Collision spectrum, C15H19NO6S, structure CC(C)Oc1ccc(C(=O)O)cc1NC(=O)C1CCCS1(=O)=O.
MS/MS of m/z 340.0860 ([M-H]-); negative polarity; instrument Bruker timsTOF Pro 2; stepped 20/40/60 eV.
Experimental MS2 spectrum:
Product m/z;norm. int.;label
340.086;18.2;C15H18NO6S-
220.061;100.0;C11H10NO4-
176.072;24.5;C10H10NO2-
134.025;10.6;C7H4NO2-
133.017;6.7;C7H3NO2-
119.017;5.5;C4H7O2S-
90.986;16.2;C2H3O2S-
Ion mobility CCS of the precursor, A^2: 177.8
